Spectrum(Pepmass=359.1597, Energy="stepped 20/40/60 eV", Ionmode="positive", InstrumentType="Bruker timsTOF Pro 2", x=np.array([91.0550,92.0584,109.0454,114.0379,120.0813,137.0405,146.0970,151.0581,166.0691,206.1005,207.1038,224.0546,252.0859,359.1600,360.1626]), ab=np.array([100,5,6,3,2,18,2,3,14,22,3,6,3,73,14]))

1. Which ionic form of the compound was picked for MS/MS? [M+H]+
2. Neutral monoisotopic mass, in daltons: 358.1515
3. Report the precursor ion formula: C20H24FN2OS+
4. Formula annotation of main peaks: 224.0546 C11H11FNOS+, 137.0405 C8H6FO+, 109.0454 C7H6F+
5. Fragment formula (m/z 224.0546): C11H11FNOS+
6. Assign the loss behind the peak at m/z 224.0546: C9H13N
7. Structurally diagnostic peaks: 109.0454 = fluorobenzyl
8. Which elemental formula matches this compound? C20H23FN2OS
9. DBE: 10
10. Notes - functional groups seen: amide, tertiary amine, thioether, benzene ring, aryl fluoride
11. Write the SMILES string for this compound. Cc1ccc(C(=O)NCC2CSCCN2Cc2ccccc2)cc1F
